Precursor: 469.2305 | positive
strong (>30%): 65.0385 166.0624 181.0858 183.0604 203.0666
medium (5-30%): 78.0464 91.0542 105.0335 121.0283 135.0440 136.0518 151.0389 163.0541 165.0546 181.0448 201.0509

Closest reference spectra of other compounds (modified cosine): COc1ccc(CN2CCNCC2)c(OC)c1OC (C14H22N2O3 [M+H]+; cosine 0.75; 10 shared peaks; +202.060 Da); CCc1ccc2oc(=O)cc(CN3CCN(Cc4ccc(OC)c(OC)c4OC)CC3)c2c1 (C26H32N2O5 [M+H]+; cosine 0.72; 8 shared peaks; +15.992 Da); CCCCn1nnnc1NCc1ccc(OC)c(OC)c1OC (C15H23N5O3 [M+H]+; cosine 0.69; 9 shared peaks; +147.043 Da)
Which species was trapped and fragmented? [M+H]+
Write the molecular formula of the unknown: C27H30F2N2O3
Fragment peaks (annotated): 203.0666 C13H9F2+, 183.0604 C13H8F+, 181.0858 C10H13O3+, 166.0624 C9H10O3+, 136.0518 C8H8O2+, 121.0283 C7H5O2+, 91.0542 C7H7+, 65.0385 C5H5+
What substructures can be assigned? methoxy, tertiary amine, benzene ring, piperazine, aryl fluoride
Which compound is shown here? lomerizine
Candidate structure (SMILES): COc1ccc(CN2CCN(C(c3ccc(F)cc3)c3ccc(F)cc3)CC2)c(OC)c1OC
Instrument: Orbitrap ID-X, MSn scans merged into one pseudo-MS2
CE: NCE 20/30/40/60 merged
